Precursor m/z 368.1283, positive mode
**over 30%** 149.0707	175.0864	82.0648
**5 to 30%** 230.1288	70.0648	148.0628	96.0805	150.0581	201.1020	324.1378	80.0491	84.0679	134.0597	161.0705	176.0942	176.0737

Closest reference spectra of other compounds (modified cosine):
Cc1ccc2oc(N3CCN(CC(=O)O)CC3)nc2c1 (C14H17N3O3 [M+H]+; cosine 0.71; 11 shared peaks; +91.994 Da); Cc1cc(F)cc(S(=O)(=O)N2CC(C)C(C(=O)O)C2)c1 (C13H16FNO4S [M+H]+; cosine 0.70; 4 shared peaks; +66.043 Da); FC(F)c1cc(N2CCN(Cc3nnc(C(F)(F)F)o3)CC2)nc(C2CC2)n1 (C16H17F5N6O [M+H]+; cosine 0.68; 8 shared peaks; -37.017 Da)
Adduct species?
[M+H]+
What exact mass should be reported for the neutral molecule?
367.1202
Formulas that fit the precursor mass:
C12H24ClF2NO7 (+0.2 ppm), C16H21N3O5S (+2.3 ppm), C12H20F2N5O4P (-2.9 ppm), C11H22ClN7O3S (+4.6 ppm); 48 CHNOPSFCl formulas within 5 ppm
Based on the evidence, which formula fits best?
C16H21N3O5S
Give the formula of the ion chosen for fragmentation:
C16H22N3O5S+
Assigned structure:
Cc1ccc2oc(N3CCN(CCS(=O)(=O)CC(=O)O)CC3)nc2c1
MS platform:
Orbitrap ID-X
Which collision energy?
45% (normalized)
